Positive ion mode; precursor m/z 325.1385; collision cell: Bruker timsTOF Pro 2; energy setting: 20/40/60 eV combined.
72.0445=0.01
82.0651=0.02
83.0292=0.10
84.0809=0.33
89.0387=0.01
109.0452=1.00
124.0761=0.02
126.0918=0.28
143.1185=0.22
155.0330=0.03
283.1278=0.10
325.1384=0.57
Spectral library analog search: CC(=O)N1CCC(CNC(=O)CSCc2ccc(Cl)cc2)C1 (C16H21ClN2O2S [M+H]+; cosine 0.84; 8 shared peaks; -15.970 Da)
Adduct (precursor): [M+H]+
Which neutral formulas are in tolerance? C16H21FN2O2S (+1.4 ppm), C14H20F4N2S (+8.9 ppm), C13H25FN2O2S2 (-9.0 ppm); 50 CHNOPSFCl formulas within 10 ppm
Molecular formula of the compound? C16H21FN2O2S
For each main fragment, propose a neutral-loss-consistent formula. 283.1278 C14H20FN2OS+; 143.1185 C7H15N2O+; 126.0918 C7H12NO+; 109.0452 C7H6F+; 84.0809 C5H10N+
Enter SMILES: CC(=O)N1CCC(NC(=O)CSCc2cccc(F)c2)CC1
